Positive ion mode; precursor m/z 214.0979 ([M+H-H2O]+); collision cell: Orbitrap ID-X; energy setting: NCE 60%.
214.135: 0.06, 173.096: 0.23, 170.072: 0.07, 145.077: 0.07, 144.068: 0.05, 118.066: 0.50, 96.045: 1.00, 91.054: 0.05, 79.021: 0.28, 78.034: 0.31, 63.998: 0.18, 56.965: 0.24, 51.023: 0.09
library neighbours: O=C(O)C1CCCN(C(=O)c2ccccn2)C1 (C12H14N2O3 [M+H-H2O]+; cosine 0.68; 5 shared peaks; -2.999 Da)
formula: C12H13N3O2
fragments: 173.096 C10H11N3+; 170.072 C10H8N3+; 78.034 C5H4N+
smiles: CC(C)c1cc(C(=O)O)nn1-c1ccccn1
name: 5-(propan-2-yl)-1-(pyridin-2-yl)-1H-pyrazole-3-carboxylic acid
